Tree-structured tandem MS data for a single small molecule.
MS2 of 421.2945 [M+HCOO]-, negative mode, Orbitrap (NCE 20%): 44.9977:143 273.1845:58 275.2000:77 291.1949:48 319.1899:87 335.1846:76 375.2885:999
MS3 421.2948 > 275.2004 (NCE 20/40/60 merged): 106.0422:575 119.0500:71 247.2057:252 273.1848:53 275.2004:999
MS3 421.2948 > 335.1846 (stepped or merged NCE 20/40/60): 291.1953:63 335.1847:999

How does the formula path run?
C25H41O5- -(C7H14O3)-> C18H27O2-
Question: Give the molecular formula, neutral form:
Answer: C24H40O3
Question: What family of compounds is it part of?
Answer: Lipids and lipid-like molecules > Steroids and steroid derivatives > Bile acids, alcohols and derivatives
Question: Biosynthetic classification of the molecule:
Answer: Terpenoids > Steroids
Question: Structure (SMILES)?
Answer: CC(CCC(=O)O)C1CCC2C3CCC4CC(O)CCC4(C)C3CCC12C
Question: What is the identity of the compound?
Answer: Lithocholic acid
